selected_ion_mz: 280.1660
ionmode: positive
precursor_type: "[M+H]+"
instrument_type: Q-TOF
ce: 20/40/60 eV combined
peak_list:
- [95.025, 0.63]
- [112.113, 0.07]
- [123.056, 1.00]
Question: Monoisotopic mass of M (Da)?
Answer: 279.1583
Question: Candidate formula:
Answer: C14H21N3O3
Question: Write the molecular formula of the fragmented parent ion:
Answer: C14H22N3O3+
Question: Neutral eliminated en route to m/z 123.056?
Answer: C8H15NO2
Question: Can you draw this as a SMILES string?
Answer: CCn1cc(C(=O)N(CC(=O)O)C2CCCCC2)cn1
Question: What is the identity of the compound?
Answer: 2-[N-cyclohexyl-1-(1-ethyl-1H-pyrazol-4-yl)formamido]acetic acid
